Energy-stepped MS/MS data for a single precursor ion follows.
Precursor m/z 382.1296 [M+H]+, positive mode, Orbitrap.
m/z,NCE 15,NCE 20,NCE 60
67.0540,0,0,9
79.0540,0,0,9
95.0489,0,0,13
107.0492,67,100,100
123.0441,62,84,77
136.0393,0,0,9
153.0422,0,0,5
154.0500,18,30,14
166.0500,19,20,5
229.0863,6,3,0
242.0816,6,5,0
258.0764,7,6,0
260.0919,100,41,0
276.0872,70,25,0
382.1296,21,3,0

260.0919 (C14H14NO4+) dominates at low energy and 107.0492 (C7H7O+) at high energy.
fragments	276.0872 C14H14NO5+, 260.0919 C14H14NO4+, 166.0500 C8H8NO3+, 154.0500 C7H8NO3+, 123.0441 C7H7O2+, 107.0492 C7H7O+, 95.0489 C6H7O+
formula	C21H19NO6
class	Phenylmethylamines
smiles	O=C(O)c1cc(N(Cc2ccccc2O)Cc2cc(O)ccc2O)ccc1O
name	Lavendustin A
